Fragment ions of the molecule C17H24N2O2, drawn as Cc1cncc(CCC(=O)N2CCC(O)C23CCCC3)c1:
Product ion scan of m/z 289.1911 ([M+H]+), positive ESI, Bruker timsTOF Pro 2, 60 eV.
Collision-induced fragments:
Low [<5%] at m/z 94.065 [C6H8N+], 93.071 [C7H9+], 105.058 [C7H7N+], 118.066 [C8H8N+], 82.067 [C5H8N+], 122.096 [C8H12N+], 81.070 [C6H9+].
Mid [5-30%] at m/z 148.076 [C9H10NO+], 106.066 [C7H8N+], 107.073 [C7H9N+], 77.039 [C6H5+], 79.055 [C6H7+], 124.112 [C8H14N+], 92.050 [C6H6N+], 93.058 [C6H7N+], 91.055 [C7H7+], 95.086 [C7H11+].
High [>30%] at m/z 120.081 [C8H10N+].
